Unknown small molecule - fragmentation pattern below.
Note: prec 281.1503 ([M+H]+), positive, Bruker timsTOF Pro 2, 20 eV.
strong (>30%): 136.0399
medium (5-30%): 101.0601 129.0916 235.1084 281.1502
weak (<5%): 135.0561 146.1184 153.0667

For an [M+H]+ ion, the uncharged species has mass 281.1503 - 1.0073 = 280.1430 Da.
Got 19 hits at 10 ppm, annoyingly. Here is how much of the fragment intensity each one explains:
C11H21FN2O5 -1.5 ppm, 18%
C14H20N2O4 +2.6 ppm, 100%
C9H21ClN6O2 +5.6 ppm, 25%
C8H21N6O3P +6.2 ppm, 25%
C11H24N2O4S -9.5 ppm, 18%
C14H20N2O4 is favoured by the fragmentation data (+2.6 ppm; RDBE 6).
Here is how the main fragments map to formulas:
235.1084 C12H15N2O3+, loss of ethanol (C2H6O)
146.1184 C7H16NO2+, loss of C7H5NO2
136.0399 C7H6NO2+, loss of C7H15NO2
129.0916 C7H13O2+, loss of C7H8N2O2
101.0601 C5H9O2+, loss of C9H12N2O2
Likely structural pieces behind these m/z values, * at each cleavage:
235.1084 *C(=O)CCC(C)NC(=O)c1ccc(C)[nH]c1=O
146.1184 *NC(C)CCC(=O)OCC
136.0399 *C(=O)c1ccc(C)[nH]c1=O
129.0916 *C(C)CCC(=O)OCC
Record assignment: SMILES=CCOC(=O)CCC(C)NC(=O)c1ccc(C)[nH]c1=O; formula=C14H20N2O4
